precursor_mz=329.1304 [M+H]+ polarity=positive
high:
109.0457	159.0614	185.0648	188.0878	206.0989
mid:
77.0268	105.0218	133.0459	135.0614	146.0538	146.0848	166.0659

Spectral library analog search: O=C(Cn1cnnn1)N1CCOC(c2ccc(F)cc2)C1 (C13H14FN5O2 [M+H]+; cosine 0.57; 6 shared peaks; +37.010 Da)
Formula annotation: C18H17FN2O3
Substructure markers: 109.0457 = fluorobenzyl
Structure, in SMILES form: O=C(O)c1ccc(C(=O)N2CCCC2Cc2cccc(F)c2)cn1
Which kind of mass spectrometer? Bruker timsTOF Pro 2
Which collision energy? 60 eV
